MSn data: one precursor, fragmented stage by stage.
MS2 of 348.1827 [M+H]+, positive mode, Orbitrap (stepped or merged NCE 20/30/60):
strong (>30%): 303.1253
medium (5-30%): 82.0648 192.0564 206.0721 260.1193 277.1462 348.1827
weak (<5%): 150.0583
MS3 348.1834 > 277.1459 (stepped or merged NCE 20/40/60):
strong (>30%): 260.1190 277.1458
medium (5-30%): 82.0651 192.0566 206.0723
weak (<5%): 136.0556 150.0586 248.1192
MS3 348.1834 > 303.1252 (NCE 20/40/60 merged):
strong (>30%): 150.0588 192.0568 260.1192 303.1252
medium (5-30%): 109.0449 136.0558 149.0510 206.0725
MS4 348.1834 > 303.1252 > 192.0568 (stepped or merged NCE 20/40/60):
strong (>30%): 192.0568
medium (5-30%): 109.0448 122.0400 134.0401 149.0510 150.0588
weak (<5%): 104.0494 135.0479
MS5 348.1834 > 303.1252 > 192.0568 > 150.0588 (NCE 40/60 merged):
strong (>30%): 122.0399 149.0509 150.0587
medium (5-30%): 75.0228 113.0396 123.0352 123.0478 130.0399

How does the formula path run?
C17H23FN5O2+ -(C3H5NO)-> C14H18FN4O+
C17H23FN5O2+ -(C2H7N)-> C15H16FN4O2+ -(C6H9NO)-> C9H7FN3O+ -(CNO)-> C8H7FN2+
State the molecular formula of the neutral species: C17H22FN5O2. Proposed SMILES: CCNC(=O)N1CCC(Cc2n[nH]c(=O)n2-c2ccccc2F)CC1.
